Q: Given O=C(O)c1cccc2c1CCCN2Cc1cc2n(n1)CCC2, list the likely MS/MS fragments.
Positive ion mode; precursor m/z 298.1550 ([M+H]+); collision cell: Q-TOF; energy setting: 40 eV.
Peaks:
77.0397  5 / 121.0770  100 / 252.1142  3 / 252.1510  5 / 280.1455  6
